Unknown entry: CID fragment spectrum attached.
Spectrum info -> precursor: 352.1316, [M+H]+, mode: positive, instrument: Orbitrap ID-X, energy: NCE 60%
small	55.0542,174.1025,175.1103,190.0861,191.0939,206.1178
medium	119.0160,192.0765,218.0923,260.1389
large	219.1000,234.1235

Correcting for [M+H]+, the parent compound comes out at 352.1316 - 1.0073 = 351.1243 Da.
Of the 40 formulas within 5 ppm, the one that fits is C16H21N3O4S (-2.7 ppm, RDBE 8).
Breaking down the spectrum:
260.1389 C14H18N3O2+, loss of C2H4O2S
234.1235 C12H16N3O2+, loss of C4H6O2S
219.1000 C11H13N3O2+, loss of C5H9O2S
218.0923 C11H12N3O2+, loss of C5H10O2S
119.0160 C4H7O2S+, loss of C12H15N3O2
Substructures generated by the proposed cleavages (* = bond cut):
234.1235 *n1nc(C)c2c(C(=O)OC)cc(C(C)C)nc21
119.0160 *C1CCS(=O)(=O)C1
The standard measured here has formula C16H21N3O4S and structure n1(C2CCS(=O)(=O)C2)nc(C)c2c(C(=O)OC)cc(C(C)C)nc21.
